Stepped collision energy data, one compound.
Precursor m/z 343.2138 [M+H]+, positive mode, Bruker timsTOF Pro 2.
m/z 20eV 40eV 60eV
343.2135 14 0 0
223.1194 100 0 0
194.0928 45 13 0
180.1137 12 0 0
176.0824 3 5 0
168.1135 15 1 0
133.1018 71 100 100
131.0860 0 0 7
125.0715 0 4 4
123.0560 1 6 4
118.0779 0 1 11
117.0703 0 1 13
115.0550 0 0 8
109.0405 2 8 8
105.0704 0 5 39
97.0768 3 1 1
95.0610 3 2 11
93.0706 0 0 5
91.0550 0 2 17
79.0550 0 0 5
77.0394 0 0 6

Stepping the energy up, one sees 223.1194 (C10H15N4O2+) lose its lead to 133.1018 (C10H13+).
What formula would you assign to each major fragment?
223.1194 C10H15N4O2+, 194.0928 C9H12N3O2+, 180.1137 C9H14N3O+, 168.1135 C8H14N3O+, 133.1018 C10H13+, 118.0779 C9H10+, 117.0703 C9H9+, 105.0704 C8H9+
Predicted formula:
C19H26N4O2
Annotation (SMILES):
Cc1cc(C)c(CNC(=O)N2CCOC(c3ccnn3C)C2)c(C)c1
